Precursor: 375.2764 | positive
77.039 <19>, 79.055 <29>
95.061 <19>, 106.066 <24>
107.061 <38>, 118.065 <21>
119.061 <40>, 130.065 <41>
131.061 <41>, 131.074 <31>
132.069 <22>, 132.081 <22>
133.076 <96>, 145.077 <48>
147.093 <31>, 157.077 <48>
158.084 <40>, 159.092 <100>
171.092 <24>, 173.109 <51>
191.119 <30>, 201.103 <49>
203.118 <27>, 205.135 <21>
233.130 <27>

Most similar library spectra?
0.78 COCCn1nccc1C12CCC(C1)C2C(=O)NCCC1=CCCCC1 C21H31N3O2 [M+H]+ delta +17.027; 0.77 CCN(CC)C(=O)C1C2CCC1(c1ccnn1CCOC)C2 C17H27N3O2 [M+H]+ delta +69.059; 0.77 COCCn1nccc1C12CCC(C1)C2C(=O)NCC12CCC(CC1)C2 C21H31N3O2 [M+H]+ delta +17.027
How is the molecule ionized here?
[M+H]+
Formulas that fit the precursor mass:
C18H35FN4O3 (-0.5 ppm), C21H34N4O2 (+2.5 ppm), C11H32F2N10O2 (+3.6 ppm), C21H42OS2 (+3.8 ppm); 18 CHNOPSFCl formulas within 10 ppm
Which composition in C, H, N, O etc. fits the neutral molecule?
C21H34N4O2
Inferred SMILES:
COCCn1nccc1C12CCC(C1)C2C(=O)NCC(C)(C)N1CCCC1
Which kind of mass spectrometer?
Bruker timsTOF Pro 2
Collision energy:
60 eV
CCS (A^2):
187.3
